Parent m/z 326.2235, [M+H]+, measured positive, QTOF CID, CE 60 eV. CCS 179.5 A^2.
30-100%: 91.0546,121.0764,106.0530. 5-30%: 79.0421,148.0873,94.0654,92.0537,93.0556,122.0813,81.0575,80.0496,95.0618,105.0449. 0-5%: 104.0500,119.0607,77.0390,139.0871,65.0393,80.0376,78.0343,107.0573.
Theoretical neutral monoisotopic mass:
325.2154
Peak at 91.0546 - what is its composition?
C7H7+
Mass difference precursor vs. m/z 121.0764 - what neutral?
C13H19NO
Are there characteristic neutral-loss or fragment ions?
91.0546 = benzyl/tropylium; 77.0390 = phenyl
Candidate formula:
C20H27N3O
Rings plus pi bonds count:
9
Anyone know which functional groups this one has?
amide, aniline nitrogen, benzene ring, pyridine
Canonical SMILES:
CCC(CN(CC)C(=O)c1cc(N(C)C)ccn1)c1ccccc1
